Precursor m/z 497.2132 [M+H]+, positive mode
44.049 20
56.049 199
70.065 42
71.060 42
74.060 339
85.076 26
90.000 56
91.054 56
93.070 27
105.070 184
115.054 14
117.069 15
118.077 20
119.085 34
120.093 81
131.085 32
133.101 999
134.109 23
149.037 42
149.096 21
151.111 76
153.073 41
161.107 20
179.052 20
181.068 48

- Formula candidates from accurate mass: C21H34F2N2O7S (+0.9 ppm), C18H39Cl2FN4O4S (+1.2 ppm), C24H36N2O5S2 (-1.3 ppm), C23H31F2N4O4P (+1.7 ppm); 163 CHNOPSFCl formulas within 5 ppm
- Provide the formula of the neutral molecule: C24H36N2O5S2
- Give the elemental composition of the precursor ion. C24H37N2O5S2+
- Which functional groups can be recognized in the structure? alcohol; sulfonamide; benzene ring
- Proposed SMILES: Cc1cc(C)c(C)c(S(=O)(=O)NCCN(CCO)S(=O)(=O)c2c(C)c(C)cc(C)c2C)c1C
- Which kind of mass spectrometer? Orbitrap ID-X
- CE: 60% (normalized)
